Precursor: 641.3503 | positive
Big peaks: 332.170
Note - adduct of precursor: [2M+Na]+
What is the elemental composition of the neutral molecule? C14H23N5O3
Which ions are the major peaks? 332.170 C14H23N5NaO3+
Which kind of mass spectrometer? Bruker timsTOF Pro 2
CE: 40 eV
Collision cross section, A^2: 254.1
